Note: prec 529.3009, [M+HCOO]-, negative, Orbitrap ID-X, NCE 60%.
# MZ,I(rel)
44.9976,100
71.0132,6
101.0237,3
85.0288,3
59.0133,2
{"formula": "C26H44O8", "smiles": "CC1(C(O)CO)C=C2CCC3C(C)(C)C(OC4OC(CO)C(O)C(O)C4O)CCC3(C)C2CC1", "name": "Darutoside", "reported_from": "Sigesbeckia orientalis"}
